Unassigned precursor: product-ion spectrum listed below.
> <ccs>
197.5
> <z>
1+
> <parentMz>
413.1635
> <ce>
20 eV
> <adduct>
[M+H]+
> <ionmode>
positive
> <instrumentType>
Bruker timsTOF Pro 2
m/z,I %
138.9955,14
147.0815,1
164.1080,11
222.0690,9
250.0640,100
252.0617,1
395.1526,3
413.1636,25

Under [M+H]+, neutral M equals 413.1635 - 1.0073 = 412.1562 Da.
Elemental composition C23H25ClN2O3 (+2.1 ppm, RDBE 12), picked from 157 formulas within 10 ppm.
Peak-by-peak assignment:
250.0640 C13H13ClNO2+, loss of C10H13NO
222.0690 C12H13ClNO+, loss of C11H13NO2
164.1080 C10H14NO+, loss of C13H12ClNO2
138.9955 C7H4ClO+, loss of C16H22N2O2
Candidate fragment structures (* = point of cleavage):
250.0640 *C(=O)C1CCCN(C(=O)c2ccc(Cl)cc2)C1
222.0690 *C1CCCN(C(=O)c2ccc(Cl)cc2)C1
164.1080 *NC1(c2cccc(OC)c2)CC1
138.9955 *C(=O)c1ccc(Cl)cc1
In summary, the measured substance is COc1cccc(C2(NC(=O)C3CCCN(C(=O)c4ccc(Cl)cc4)C3)CC2)c1, of composition C23H25ClN2O3.
